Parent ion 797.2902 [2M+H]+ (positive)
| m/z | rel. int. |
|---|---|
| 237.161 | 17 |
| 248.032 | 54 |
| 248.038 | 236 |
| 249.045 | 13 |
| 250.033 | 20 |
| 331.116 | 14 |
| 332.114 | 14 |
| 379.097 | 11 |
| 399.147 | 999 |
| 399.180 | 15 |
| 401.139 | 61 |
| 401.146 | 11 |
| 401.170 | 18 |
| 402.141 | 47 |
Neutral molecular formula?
C20H22N4O3S
Label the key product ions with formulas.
248.038 C12H10NO3S+
Index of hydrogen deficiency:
12
Proposed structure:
O=S(=O)(c1ccc(C)cc1)n1ccc(C(=O)N2CCC(n3ccnc3)CC2)c1
Which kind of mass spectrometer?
Bruker timsTOF Pro 2
Which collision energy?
stepped 20/40/60 eV
Collision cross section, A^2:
272.8
